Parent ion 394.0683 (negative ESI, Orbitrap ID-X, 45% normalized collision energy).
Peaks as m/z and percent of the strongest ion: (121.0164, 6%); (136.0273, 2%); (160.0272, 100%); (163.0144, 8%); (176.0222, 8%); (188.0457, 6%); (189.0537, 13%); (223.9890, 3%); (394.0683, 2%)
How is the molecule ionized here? [M-H]-
Assigned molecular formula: C17H15F2N3O4S
Structure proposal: CC(c1cc(F)ccc1F)N(C)S(=O)(=O)c1ccc2[nH]c(=O)[nH]c(=O)c2c1
